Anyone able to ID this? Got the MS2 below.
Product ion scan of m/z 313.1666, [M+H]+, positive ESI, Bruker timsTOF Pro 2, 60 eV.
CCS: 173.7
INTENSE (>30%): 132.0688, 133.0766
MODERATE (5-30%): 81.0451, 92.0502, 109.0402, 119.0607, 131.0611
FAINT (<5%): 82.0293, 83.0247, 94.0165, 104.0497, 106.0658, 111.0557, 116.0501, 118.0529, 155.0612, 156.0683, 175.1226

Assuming [M+H]+, subtracting the adduct gives 313.1666 - 1.0073 = 312.1593 Da for the neutral.
Candidates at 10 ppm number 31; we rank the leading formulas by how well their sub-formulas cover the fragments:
C17H20N4O2 +2.2 ppm, 100%
C10H17FN10O +7.2 ppm, 99%
C14H24N4O2S -8.6 ppm, 99%
C14H21FN4O3 -1.4 ppm, 98%
Scoring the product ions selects C17H20N4O2 (mass error +2.2 ppm, RDBE 10).
Annotated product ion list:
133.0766 C8H9N2+, loss of C9H12N2O2
132.0688 C8H8N2+, loss of C9H13N2O2
131.0611 C8H7N2+, loss of C9H14N2O2
119.0607 C7H7N2+, loss of C10H14N2O2
109.0402 C5H5N2O+, loss of C12H16N2O
106.0658 C7H8N+, loss of C10H13N3O2
92.0502 C6H6N+, loss of C11H15N3O2
81.0451 C4H5N2+, loss of C13H16N2O2
Putative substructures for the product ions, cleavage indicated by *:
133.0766 *C1CN(*)c2ccccc2N1
132.0688 *C1CN(*)c2ccccc2N1
131.0611 *C1CN(*)c2ccccc2N1
109.0402 *c1ccc(OC)nn1
So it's COc1ccc(C(=O)N2CC(C(C)C)Nc3ccccc32)nn1, which fits C17H20N4O2.
